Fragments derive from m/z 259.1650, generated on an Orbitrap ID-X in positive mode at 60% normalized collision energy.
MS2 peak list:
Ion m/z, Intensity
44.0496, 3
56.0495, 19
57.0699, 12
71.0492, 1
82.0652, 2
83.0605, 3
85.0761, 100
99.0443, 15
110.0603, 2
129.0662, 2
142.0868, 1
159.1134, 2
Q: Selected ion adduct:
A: [M+H]+
Q: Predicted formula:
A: C12H22N2O4
Q: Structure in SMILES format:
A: COC(=O)CC1CNCCN1C(=O)OC(C)(C)C
